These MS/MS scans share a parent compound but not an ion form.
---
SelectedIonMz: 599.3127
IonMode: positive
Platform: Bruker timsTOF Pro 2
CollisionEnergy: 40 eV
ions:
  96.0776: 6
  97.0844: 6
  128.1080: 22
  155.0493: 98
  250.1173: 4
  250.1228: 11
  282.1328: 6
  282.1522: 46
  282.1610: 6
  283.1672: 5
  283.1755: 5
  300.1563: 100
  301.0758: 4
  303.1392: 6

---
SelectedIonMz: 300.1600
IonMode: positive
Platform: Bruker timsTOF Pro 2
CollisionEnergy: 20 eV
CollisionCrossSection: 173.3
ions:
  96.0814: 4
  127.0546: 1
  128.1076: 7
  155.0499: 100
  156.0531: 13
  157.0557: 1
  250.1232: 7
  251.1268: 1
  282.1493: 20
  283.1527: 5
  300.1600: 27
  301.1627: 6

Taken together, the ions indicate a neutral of 299.1527 from 599.3127 as [2M+H]+; 299.1527 from 300.1600 as [M+H]+.
Question: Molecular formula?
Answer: C18H21NO3
Question: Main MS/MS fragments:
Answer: from the [2M+H]+ precursor, 250.1228 C17H16NO+; 155.0493 C11H7O+; 128.1080 C7H14NO+
Question: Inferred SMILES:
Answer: COCC1(O)CCN(C(=O)c2ccc3ccccc3c2)CC1
